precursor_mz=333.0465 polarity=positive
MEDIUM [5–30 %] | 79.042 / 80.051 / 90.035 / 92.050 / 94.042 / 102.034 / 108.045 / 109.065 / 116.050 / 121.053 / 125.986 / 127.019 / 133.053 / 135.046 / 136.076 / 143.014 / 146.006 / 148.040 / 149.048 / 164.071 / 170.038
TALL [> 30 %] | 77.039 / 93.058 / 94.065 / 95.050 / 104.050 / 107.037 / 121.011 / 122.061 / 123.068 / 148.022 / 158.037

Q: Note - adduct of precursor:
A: [M+H]+
Q: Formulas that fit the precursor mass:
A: C12H16Cl2F2O4 (-0.4 ppm), C14H7ClF2N6 (+1.0 ppm), C16H13ClN2O2S (+1.8 ppm), C13H17Cl2F3S (+3.7 ppm); 110 CHNOPSFCl formulas within 10 ppm
Q: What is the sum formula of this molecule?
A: C16H13ClN2O2S
Q: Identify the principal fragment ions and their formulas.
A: 148.022 C8H6NS+; 122.061 C7H8NO+; 104.050 C7H6N+
Q: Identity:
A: N-(2-chloro-5-methoxyphenyl)-2-[(4-cyanophenyl)sulfanyl]acetamide
Q: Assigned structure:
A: COc1ccc(Cl)c(NC(=O)CSc2ccc(C#N)cc2)c1
Q: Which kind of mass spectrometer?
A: Bruker timsTOF Pro 2
Q: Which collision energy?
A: 60 eV
Q: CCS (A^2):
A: 177.9
